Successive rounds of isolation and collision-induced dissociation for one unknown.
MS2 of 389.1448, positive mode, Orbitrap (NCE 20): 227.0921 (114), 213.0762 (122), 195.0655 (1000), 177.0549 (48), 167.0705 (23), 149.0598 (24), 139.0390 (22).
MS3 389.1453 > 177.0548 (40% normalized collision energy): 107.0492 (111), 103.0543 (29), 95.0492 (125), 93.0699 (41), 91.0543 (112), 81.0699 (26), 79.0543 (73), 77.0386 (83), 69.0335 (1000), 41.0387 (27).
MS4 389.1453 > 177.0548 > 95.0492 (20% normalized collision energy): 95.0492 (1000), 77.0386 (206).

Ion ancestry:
C17H25O10+ -(C7H16O7)-> C10H9O3+ -(C4H2O2)-> C6H7O+
{"adduct": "[M+H]+", "formula": "C17H24O10", "class": "Terpene glycosides", "np_class": "Terpenoids > Monoterpenoids", "name": "Verbenalin", "smiles": "COC(=O)C1=COC(OC2OC(CO)C(O)C(O)C2O)C2C(C)CC(=O)C12", "reported_from": "Verbena officinalis, Verbena hastata, among others"}
